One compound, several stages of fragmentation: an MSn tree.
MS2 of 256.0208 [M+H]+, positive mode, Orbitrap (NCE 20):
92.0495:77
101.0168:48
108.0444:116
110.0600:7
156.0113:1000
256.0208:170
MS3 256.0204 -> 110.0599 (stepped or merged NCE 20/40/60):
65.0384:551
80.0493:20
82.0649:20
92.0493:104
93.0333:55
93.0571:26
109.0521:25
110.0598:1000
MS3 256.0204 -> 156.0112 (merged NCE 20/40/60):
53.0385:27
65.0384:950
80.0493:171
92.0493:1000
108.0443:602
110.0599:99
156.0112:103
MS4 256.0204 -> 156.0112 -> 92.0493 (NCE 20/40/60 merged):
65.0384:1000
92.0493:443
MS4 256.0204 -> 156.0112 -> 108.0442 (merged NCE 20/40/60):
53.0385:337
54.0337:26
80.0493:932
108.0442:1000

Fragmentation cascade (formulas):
C9H10N3O2S2+ -(C3H4N2S)-> C6H6NO2S+ -(O2S)-> C6H6N+
C9H10N3O2S2+ -(C3H4N2S)-> C6H6NO2S+ -(OS)-> C6H6NO+
FORMULA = C9H9N3O2S2
CLASS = Benzenesulfonamides
NAME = sulfathiazole
SMILES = Nc1ccc(S(=O)(=O)Nc2nccs2)cc1
